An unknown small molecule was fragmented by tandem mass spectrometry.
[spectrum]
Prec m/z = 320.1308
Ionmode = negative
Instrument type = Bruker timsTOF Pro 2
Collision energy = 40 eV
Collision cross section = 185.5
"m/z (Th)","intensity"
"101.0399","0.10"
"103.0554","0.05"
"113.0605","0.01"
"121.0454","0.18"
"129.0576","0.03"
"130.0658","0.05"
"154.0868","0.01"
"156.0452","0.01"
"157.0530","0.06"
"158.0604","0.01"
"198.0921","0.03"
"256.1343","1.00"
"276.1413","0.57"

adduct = [M-H]-
formula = C17H20FNO4
name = 6-fluoro-2-(3-methyloxane-3-carbonyl)-1,2,3,4-tetrahydroisoquinoline-7-carboxylic acid
smiles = CC1(C(=O)N2CCc3cc(F)c(C(=O)O)cc3C2)CCCOC1
